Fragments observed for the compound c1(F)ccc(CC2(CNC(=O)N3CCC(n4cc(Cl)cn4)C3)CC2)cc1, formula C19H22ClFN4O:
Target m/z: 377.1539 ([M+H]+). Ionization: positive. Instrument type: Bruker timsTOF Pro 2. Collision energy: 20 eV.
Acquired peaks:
#peak_mz	Abund [%]	label
135.0612	2	C9H8F+
155.0386	2
163.0927	99	C11H12F+
172.0645	19
198.0437	100	C8H9ClN3O+
215.0699	22	C8H12ClN4O+
227.0696	3	C9H12ClN4O+
377.1547	56	C19H23ClFN4O+
CCS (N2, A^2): 183.7
